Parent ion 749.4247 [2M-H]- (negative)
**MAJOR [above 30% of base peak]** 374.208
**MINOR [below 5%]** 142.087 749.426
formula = C20H29N3O4
fragments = 374.208 C20H28N3O4-
smiles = O=C(O)CC1CCCN(C(=O)NCc2ccc(OC3CCCCC3)nc2)C1
instrument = Bruker timsTOF Pro 2
collision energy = 20 eV
ccs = 262.8
